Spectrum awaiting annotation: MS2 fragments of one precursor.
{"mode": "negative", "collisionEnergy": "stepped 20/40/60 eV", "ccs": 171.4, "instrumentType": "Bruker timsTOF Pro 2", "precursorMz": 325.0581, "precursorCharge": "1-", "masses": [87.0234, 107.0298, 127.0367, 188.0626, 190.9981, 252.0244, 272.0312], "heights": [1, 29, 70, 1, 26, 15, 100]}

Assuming [M-H]-, subtracting the adduct gives 325.0581 + 1.0073 = 326.0654 Da for the neutral.
Formula: C13H12F2N4O2S, +1.5 ppm, RDBE 9 (one of 92 candidates at 10 ppm).
Fragment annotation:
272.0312 C10H8F2N3O2S-, loss of C3H3N
252.0244 C10H7FN3O2S-, loss of C3H4FN
190.9981 C7H5F2O2S-, loss of C6H6N4
127.0367 C7H5F2-, loss of C6H6N4O2S
107.0298 C7H4F-, loss of C6H7FN4O2S
Suggested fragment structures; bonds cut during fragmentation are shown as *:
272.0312 *n1ccc(NS(=O)(=O)c2cc(F)c(C)cc2F)n1
190.9981 *S(=O)(=O)c1cc(F)c(C)cc1F
127.0367 *c1cc(F)c(C)cc1F
ID: C(#N)CCn1ccc(NS(=O)(=O)c2cc(F)c(C)cc2F)n1  FORMULA: C13H12F2N4O2S
